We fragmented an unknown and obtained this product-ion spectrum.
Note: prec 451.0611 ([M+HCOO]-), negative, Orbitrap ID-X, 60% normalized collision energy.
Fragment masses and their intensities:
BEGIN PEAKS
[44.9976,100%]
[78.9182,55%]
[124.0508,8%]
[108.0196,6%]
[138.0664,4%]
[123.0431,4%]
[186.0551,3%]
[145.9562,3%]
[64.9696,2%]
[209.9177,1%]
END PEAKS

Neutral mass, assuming [M+HCOO]-: 451.0611 - 44.9982 = 406.0629 Da.
Elemental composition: C17H19BrN4O3, -2.8 ppm, RDBE 10.
Here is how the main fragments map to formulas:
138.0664 C6H8N3O-, loss of C12H12BrNO4
124.0508 C5H6N3O-, loss of C13H14BrNO4
123.0431 C5H5N3O-, loss of C13H15BrNO4
108.0196 C4H2N3O-, loss of C14H18BrNO4
78.9182 Br-, loss of C18H20N4O5; bromide
Match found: C17H19BrN4O3 / COc1ccc(Br)c(C(=O)N2CCC(n3cc(NC(C)=O)cn3)C2)c1
